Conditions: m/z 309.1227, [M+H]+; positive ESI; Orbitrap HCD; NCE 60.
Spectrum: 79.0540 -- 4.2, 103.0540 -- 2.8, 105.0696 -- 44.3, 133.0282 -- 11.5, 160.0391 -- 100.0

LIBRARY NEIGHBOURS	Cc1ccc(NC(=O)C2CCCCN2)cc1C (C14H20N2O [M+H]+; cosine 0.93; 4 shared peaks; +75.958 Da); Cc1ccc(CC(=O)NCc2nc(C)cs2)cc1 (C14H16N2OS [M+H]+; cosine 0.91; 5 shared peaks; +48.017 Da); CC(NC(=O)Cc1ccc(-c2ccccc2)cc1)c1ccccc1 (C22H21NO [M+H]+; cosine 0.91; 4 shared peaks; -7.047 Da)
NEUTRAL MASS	308.1161
FORMULA	C18H16N2O3
FRAGMENTS	160.0391 C9H6NO2+; 133.0282 C8H5O2+; 105.0696 C8H9+
SMILES	O=C(CN1C(=O)c2ccccc2C1=O)NCCc1ccccc1
